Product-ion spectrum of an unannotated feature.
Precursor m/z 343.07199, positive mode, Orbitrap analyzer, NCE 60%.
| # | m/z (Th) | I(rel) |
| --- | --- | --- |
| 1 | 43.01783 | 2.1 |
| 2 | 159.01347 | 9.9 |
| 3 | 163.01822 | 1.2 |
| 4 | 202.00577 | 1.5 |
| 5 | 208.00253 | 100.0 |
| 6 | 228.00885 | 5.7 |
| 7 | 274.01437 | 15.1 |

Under [M+H]+, neutral M equals 343.07199 - 1.0073 = 342.0647 Da.
Mass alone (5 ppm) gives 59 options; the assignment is C15H13F3N2O2S, error -0.8 ppm, RDBE 9.
Fragment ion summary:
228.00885 C10H5F3NS+, loss of C5H9NO2
208.00253 C10H4F2NS+, loss of C5H10FNO2
159.01347 C9H5NS+, loss of C6H9F3NO2
Fragment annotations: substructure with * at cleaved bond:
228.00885 *c1nc(-c2cccc(C(F)(F)F)c2)cs1
159.01347 *c1cccc(-c2csc(*)n2)c1
Identified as CC1(O)CN(C(=O)c2nc(-c3cccc(C(F)(F)F)c3)cs2)C1 (molecular formula C15H13F3N2O2S).
